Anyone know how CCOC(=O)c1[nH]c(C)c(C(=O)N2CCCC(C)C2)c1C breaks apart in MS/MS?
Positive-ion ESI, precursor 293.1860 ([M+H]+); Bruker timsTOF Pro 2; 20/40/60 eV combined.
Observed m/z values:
m/z (Th)	293.186	247.145	194.082	148.040	126.092	98.097	84.082	83.086	79.018
I	44	100	3	34	22	5	4	5	2
annotation	C16H25N2O3+	C14H19N2O2+	C10H12NO3+	C8H6NO2+	C7H12NO+	C6H12N+	C5H10N+	C6H11+	C5H3O+
Collision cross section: 172.8
